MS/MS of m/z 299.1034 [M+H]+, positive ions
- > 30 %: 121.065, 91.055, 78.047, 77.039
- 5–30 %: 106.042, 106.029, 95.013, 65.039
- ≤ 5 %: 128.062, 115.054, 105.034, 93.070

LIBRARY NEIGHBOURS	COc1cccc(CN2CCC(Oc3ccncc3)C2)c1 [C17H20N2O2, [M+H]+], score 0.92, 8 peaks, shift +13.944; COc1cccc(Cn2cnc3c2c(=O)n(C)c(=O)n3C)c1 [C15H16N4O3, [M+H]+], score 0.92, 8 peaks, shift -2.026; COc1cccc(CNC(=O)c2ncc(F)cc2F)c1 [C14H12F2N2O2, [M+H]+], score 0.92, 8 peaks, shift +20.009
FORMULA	C16H14N2O4
PRECURSOR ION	C16H15N2O4+
FRAGMENTS	121.065 C8H9O+; 106.042 C7H6O+; 91.055 C7H7+; 78.047 C6H6+; 77.039 C6H5+
RDBE	11
SMILES	COc1cccc(CNC(=O)c2ncoc2-c2ccco2)c1
INSTRUMENT	Bruker timsTOF Pro 2
COLLISION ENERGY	60 eV
CCS	166.2
